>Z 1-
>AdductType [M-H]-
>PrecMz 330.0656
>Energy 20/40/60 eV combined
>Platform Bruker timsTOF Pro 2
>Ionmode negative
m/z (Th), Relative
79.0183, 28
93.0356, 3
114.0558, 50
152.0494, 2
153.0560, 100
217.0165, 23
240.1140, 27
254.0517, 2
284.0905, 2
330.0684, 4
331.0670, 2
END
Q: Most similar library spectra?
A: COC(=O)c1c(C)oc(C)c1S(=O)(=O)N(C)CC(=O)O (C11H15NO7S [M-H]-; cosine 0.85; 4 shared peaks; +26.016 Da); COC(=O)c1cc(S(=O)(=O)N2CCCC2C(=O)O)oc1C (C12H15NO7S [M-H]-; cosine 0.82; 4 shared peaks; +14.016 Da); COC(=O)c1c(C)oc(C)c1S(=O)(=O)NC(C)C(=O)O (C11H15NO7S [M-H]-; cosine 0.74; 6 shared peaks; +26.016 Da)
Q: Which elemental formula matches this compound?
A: C13H17NO7S
Q: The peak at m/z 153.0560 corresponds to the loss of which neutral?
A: C5H7NO4S
Q: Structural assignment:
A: o1c(C)c(C(=O)OC)c(S(=O)(=O)N2CCCC2C(=O)O)c1C
